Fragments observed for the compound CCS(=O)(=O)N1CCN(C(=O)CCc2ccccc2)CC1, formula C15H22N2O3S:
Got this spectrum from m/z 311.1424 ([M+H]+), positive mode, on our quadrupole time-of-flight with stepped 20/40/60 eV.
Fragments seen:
77.0389 : 0.09; 79.0544 : 0.09; 85.0763 : 0.19; 86.0839 : 0.12;
91.0545 : 0.21; 105.0702 : 0.89; 179.0853 : 1.00; 311.1427 : 0.14
Collision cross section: 167.3
